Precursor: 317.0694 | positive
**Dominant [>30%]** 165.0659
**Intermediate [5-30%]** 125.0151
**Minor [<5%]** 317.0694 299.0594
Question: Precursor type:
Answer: [M+H]+
Question: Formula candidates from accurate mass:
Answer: C9H13ClN8OS (-0.1 ppm), C16H13ClN2O3 (+2.1 ppm), C12H14F2N4S2 (-2.1 ppm), C8H17ClN4O5S (+4.1 ppm), C12H17ClF3O2P (+4.6 ppm); 36 CHNOPSFCl formulas within 5 ppm
Question: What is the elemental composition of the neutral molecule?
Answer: C16H13ClN2O3
Question: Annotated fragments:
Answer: 165.0659 C8H9N2O2+, 125.0151 C7H6Cl+
Question: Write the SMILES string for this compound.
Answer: O=C(Cc1ccccc1Cl)NCc1cc(-c2ccco2)on1
Question: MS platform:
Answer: Orbitrap ID-X
Question: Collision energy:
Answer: NCE 20
